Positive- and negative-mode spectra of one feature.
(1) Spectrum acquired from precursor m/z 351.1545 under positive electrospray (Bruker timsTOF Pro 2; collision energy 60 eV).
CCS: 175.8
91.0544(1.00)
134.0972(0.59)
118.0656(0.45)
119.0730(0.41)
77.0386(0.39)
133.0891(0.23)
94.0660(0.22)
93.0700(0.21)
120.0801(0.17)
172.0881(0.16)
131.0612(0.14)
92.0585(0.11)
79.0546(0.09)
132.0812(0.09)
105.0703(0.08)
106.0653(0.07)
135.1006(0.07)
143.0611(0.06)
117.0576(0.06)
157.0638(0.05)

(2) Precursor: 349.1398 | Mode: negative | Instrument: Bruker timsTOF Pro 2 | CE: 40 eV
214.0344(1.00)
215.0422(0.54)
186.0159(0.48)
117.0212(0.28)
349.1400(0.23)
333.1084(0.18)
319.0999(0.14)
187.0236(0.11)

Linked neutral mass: 350.1472 from 351.1545 as [M+H]+, 350.1471 from 349.1398 as [M-H]-
Q: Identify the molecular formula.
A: C16H17F3N6
Q: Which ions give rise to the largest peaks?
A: from the [M-H]- precursor, 333.1084 C15H12F3N6-, 214.0344 C7H3F3N5-, 187.0236 C6H2F3N4-, 117.0212 C5HN4-
Q: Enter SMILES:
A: CN(C)c1cccc(CN(C)c2nc(C(F)(F)F)nc3[nH]cnc23)c1
